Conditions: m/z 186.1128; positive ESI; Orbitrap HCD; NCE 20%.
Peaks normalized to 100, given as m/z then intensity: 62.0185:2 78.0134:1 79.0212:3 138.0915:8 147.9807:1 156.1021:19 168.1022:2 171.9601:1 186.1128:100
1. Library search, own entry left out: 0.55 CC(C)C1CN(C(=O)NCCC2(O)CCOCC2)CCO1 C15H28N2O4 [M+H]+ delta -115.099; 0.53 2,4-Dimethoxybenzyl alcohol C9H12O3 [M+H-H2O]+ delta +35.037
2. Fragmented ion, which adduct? [M+H]+
3. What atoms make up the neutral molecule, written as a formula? C9H15NO3
4. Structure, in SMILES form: O=C1C2CCN(CC2)C1(CO)CO
5. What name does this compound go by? prima-1
